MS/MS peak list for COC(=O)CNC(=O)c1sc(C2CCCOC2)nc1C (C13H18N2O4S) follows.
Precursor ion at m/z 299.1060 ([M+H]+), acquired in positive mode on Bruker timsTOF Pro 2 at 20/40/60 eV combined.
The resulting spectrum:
{"peak_mz": [70.995, 71.049, 111.027, 112.022, 140.017, 164.054, 182.064, 192.048, 210.059, 221.075, 239.085, 299.107], "h": [4, 5, 6, 5, 13, 6, 4, 11, 17, 6, 11, 100]}
Ion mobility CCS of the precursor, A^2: 170.6
